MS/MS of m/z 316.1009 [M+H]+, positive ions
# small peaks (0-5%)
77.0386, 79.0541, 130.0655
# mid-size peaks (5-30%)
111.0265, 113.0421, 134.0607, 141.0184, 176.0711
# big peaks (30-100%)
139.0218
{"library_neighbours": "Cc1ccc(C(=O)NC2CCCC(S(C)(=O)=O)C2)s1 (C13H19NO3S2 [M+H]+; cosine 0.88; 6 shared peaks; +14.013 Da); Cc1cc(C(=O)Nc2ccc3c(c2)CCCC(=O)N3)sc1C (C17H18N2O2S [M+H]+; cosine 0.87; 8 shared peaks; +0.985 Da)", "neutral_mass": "315.0929", "candidate_formulas": "C11H23Cl2N3OS (-0.8 ppm), C17H17NO3S (+2.3 ppm), C12H18ClN5OS (+5.0 ppm), C10H18FNO9 (-9.3 ppm); 50 CHNOPSFCl formulas within 10 ppm", "formula": "C17H17NO3S", "fragments": "176.0711 C10H10NO2+, 139.0218 C7H7OS+, 134.0607 C8H8NO+, 113.0421 C6H9S+, 111.0265 C6H7S+", "diagnostic_ions": "77.0386 = phenyl", "smiles": "c1(C2CC2C(=O)O)ccc(NC(=O)c2cc(C)sc2C)cc1", "name": "rac-(1R,2R)-2-[4-(2,5-dimethylthiophene-3-amido)phenyl]cyclopropane-1-carboxylic acid", "instrument": "Bruker timsTOF Pro 2", "collision_energy": "40 eV", "ccs": "183.9"}
